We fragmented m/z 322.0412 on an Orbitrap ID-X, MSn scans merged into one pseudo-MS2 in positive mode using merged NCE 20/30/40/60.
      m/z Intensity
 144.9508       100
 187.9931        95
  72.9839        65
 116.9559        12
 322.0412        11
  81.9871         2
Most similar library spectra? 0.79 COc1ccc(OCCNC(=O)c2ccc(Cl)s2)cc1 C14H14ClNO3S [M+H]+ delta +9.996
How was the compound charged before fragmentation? [M+H]+
So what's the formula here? C14H12ClN3O2S
Give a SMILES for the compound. O=C(NCCn1cc(-c2ccoc2)cn1)c1ccc(Cl)s1
